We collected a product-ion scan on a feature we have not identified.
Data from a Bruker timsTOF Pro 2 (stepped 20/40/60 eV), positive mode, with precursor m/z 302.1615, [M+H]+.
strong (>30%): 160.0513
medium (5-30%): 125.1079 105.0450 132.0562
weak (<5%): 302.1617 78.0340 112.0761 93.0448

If [M+H]+ is correct, the neutral compound is 302.1615 - 1.0073 = 301.1542 Da.
formula_candidates=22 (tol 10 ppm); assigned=C15H19N5O2; error=+1.2 ppm; rdbe=9
Candidate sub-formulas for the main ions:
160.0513 C8H6N3O+, loss of C7H14N2O
132.0562 C7H6N3+, loss of C8H14N2O2
125.1079 C7H13N2+, loss of C8H7N3O2
105.0450 C6H5N2+, loss of C9H15N3O2
78.0340 C5H4N+, loss of C10H16N4O2
Match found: C15H19N5O2 / c1cc(C)nc2c(C(=O)N(C)CCN3CCCC3=O)cnn12
